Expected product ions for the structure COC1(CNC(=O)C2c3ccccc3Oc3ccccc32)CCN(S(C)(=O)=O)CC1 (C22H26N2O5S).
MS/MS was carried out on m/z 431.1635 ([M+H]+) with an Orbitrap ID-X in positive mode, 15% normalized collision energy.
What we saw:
174.058|13 / 181.065|48 / 292.133|5 / 399.137|100
